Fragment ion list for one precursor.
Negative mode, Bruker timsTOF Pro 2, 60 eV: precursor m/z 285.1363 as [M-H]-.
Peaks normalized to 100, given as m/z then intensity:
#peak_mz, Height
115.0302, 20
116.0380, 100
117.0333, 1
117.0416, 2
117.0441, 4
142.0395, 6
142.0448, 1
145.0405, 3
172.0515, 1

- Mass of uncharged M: 286.1430
- Which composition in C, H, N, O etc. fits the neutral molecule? C15H18N4O2
- Unsaturation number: 9
- Candidate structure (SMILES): O=C(c1ccc2[nH]cnc2c1)N1CC(N2CCOCC2)C1
